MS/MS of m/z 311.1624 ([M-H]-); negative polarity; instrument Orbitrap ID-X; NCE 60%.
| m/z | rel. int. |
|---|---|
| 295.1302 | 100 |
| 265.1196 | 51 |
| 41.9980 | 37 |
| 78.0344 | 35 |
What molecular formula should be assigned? C16H20N6O. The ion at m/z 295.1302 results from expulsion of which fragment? CH4. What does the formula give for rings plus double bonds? 10. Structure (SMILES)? c1ncccc1C(=O)Nc1cnc(N2CCCC2)nc1N(C)C.
